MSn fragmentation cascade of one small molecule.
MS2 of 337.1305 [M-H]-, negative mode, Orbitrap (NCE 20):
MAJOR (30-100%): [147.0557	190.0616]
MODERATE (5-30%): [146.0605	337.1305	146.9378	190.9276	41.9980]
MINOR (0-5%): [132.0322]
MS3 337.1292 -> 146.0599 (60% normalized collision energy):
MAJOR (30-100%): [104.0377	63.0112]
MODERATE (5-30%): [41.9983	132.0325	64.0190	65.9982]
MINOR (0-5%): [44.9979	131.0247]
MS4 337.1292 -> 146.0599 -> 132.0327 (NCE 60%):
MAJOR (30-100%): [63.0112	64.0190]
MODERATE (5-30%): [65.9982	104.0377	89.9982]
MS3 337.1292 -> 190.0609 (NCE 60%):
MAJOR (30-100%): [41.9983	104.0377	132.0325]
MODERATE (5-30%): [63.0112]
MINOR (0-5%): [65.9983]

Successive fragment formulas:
C18H17N4O3- -(C9H9NO)-> C9H8N3O2-
Q: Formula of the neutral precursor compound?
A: C18H18N4O3
Q: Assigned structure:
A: COc1ccn2ncc(C(=O)NC(Cc3ccccc3)C(N)=O)c2c1
